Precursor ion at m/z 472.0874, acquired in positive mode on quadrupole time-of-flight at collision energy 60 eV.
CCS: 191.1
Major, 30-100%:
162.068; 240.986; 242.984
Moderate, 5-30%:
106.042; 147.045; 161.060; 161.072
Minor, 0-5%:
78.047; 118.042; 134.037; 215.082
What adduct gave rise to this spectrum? [M+H]+. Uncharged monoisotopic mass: 471.0794. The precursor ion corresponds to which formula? C22H23BrN3O4+. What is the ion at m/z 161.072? C9H9N2O+. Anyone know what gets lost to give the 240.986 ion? C12H13N3O2. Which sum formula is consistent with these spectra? C22H22BrN3O4. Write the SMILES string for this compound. C(Cn1cnc2c(C)cccc2c1=O)C(=O)NC(C)c1cc2c(cc1Br)OCCO2. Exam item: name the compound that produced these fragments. N-[1-(7-bromo-2,3-dihydro-1,4-benzodioxin-6-yl)ethyl]-3-(8-methyl-4-oxo-3,4-dihydroquinazolin-3-yl)propanamide.
